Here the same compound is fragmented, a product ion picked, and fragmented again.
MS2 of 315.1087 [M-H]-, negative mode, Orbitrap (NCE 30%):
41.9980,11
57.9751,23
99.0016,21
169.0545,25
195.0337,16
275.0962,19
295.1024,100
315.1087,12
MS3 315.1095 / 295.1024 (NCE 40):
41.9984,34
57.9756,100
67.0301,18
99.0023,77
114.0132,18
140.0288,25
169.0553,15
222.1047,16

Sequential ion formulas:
C13H17F2N4OS-, minus FH gives C13H16FN4OS-
- What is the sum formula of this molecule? C13H18F2N4OS
- Resolved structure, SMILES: Cc1nnc(N2CC(NC(=O)C3CCC(F)(F)CC3)C2)s1
